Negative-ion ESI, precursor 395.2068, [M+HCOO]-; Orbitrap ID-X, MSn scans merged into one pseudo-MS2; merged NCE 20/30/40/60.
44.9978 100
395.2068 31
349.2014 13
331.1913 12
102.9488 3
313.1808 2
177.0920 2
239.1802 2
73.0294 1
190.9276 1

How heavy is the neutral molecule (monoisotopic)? 350.2093
Molecular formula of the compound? C20H30O5
MS2 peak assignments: 349.2014 C20H29O5-, 331.1913 C20H27O4-
Natural-product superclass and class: Terpenoids > Diterpenoids
Contained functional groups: ketone, alcohol
Putative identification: kamebakaurin
Q: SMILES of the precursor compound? C=C1C(=O)C23C(O)CC4C(C)(C)CCC(O)C4(CO)C2CCC1C3O
Most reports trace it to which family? Lamiaceae
